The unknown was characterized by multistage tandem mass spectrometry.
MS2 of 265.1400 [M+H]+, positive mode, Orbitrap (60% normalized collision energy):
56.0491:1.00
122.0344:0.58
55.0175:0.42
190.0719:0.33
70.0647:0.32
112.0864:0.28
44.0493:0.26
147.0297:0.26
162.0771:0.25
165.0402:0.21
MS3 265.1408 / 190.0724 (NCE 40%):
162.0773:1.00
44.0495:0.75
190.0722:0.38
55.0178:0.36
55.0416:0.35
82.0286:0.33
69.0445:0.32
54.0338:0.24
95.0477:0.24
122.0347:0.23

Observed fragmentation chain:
C11H17N6O2+, minus C3H9NO gives C8H8N5O+
1. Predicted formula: C11H16N6O2
2. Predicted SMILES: COCc1cc(=O)n2[nH]c(N3CCNCC3)nc2n1
